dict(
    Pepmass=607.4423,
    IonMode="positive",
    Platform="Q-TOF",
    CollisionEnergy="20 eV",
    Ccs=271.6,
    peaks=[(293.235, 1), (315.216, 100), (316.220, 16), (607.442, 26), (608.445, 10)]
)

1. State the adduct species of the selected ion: [2M+Na]+
2. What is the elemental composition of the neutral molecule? C16H28N4O
3. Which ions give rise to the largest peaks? 315.216 C16H28N4NaO+
4. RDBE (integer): 5
